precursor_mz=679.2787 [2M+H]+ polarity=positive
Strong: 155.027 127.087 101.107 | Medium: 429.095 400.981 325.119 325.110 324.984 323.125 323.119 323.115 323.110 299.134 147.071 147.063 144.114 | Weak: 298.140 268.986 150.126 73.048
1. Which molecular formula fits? C16H22ClN3O3
2. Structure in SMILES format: O(C)c1ccc(CCC(=O)N2CCCN(C(N)=O)CC2)cc1Cl
3. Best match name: 4-[3-(3-chloro-4-methoxyphenyl)propanoyl]-1,4-diazepane-1-carboxamide
4. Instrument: Bruker timsTOF Pro 2
5. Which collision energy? 60 eV
6. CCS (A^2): 238.6
